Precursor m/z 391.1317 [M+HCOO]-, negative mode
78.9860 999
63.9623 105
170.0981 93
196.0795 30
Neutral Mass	346.1351
Formula	C18H22N2O3S
Rdbe	9
Smiles	CC(NC(=O)N1CCC(S(C)(=O)=O)C1)c1ccc2ccccc2c1
Instrument	Bruker timsTOF Pro 2
Collision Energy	40 eV
Ccs	195.5
